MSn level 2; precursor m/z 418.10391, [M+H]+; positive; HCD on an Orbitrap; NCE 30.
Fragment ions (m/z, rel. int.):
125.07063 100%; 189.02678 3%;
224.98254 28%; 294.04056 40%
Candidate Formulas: C17H18F3N3O4S (-0.9 ppm), C12H24N3O9PS (-1.1 ppm), C12H21F2N5O5S2 (+3.4 ppm), C21H24NO2PS2 (-4.7 ppm); 113 CHNOPSFCl formulas within 5 ppm
Formula: C17H18F3N3O4S
Fragments: 294.04056 C11H11F3NO3S+; 224.98254 C7H4F3O3S+; 125.07063 C6H9N2O+
Smiles: Cc1cc(C)nc(OC2CCN(S(=O)(=O)c3ccc(OC(F)(F)F)cc3)C2)n1
